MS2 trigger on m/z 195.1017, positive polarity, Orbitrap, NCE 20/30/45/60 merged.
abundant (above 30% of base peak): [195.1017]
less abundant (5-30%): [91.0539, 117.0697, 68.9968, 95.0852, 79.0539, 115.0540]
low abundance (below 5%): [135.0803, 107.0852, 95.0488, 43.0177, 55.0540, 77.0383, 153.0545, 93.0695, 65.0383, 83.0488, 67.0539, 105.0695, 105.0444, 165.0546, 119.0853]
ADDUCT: [M+H]+
FRAGMENTS: 117.0697 C9H9+; 115.0540 C9H7+; 91.0539 C7H7+
FORMULA: C11H14O3
CLASS: Pyranones and derivatives
SMILES: COc1cc(=O)oc(C)c1C=CCC
